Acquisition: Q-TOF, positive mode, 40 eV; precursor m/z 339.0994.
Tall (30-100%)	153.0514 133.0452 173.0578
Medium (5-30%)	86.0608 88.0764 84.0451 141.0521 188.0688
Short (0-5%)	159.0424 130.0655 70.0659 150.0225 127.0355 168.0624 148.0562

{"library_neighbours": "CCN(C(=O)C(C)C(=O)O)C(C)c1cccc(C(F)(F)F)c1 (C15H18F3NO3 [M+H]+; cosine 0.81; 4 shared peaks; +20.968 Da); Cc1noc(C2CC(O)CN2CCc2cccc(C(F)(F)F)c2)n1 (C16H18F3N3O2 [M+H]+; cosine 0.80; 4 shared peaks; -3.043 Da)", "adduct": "[M+H]+", "formula": "C13H17F3N2O3S", "fragments": "188.0688 C9H9F3N+, 173.0578 C9H8F3+, 159.0424 C8H6F3+, 153.0514 C9H7F2+, 133.0452 C9H6F+, 88.0764 C4H10NO+, 86.0608 C4H8NO+, 84.0451 C4H6NO+", "smiles": "O=S(=O)(NCCc1ccc(C(F)(F)F)cc1)N1CCOCC1", "name": "N-{2-[4-(trifluoromethyl)phenyl]ethyl}morpholine-4-sulfonamide"}
